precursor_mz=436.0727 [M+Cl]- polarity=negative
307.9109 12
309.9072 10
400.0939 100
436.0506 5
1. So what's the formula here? C21H20ClNO5
2. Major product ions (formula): 400.0939 C21H19ClNO5-
3. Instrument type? Orbitrap ID-X
4. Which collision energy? NCE 20
